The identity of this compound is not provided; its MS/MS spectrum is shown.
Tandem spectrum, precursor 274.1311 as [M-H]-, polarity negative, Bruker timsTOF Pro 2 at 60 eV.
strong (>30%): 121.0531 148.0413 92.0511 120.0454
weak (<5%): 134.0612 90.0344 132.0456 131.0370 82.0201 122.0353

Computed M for [M-H]-: 274.1311 + 1.0073 = 275.1384
Accurate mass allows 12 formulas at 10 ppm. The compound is C13H17N5O2 (+0.6 ppm, 8 rings plus double bonds).
Observed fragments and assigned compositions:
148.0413 C8H6NO2-, loss of C5H10N4
134.0612 C8H8NO-, loss of C5H8N4O
132.0456 C8H6NO-, loss of C5H10N4O
120.0454 C7H6NO-, loss of C6H10N4O
92.0511 C6H6N-, loss of C7H10N4O2
90.0344 C6H4N-, loss of C7H12N4O2
Fragment-to-structure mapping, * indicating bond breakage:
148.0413 *Oc1ccc(NC(*)=O)c(C)c1
132.0456 *C(=O)Nc1ccc(*)cc1C
120.0454 *Nc1ccc(O*)cc1C
We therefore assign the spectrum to CCCOc1ccc(NC(=O)Cn2cnnn2)c(C)c1, a compound of formula C13H17N5O2.
